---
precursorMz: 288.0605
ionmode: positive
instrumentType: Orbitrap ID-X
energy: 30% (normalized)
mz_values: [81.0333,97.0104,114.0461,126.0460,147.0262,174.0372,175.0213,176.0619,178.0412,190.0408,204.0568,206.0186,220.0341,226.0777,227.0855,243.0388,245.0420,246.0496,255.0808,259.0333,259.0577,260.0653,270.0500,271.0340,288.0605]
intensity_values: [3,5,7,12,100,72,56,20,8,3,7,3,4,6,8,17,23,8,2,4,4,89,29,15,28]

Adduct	[M+H-H2O]+
Neutral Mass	305.0634
Precursor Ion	C14H11FN3OS+
Fragments	271.0340 C14H8FN2OS+, 270.0500 C14H9FN3S+, 260.0653 C13H11FN3S+, 176.0619 C9H7FN3+, 175.0213 C10H7OS+, 174.0372 C10H8NS+, 147.0262 C9H7S+, 126.0460 C5H5FN3+
Neutral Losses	H3N (ammonia) to 271.0340, H2O (water) to 270.0500, CO (carbon monoxide) to 260.0653
Formula	C14H12FN3O2S
Rdbe	10
Groups	alcohol, aniline nitrogen, furan, thiophene, pyrimidine, aryl fluoride
Smiles	OC(CNc1ncc(F)cn1)(c1ccoc1)c1cccs1
